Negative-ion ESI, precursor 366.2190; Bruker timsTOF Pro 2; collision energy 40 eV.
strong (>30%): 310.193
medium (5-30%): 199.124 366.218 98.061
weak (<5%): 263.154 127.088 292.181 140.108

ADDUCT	[M-H]-
CANDIDATE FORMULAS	C22H29N3O2 (+0.8 ppm), C16H34ClN3O4 (+6.8 ppm), C15H34N3O5P (+7.3 ppm), C19H33N3O2S (-8.4 ppm); 31 CHNOPSFCl formulas within 10 ppm
FORMULA	C22H29N3O2
PRECURSOR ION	C22H28N3O2-
FRAGMENTS	310.193 C19H24N3O-, 199.124 C13H15N2-, 98.061 C5H8NO-
SMILES	CCC(=O)N1CCCC(C(=O)Nc2c(C(C)C)c(C)nc3ccccc23)C1
NAME	N-[2-methyl-3-(propan-2-yl)quinolin-4-yl]-1-propanoylpiperidine-3-carboxamide
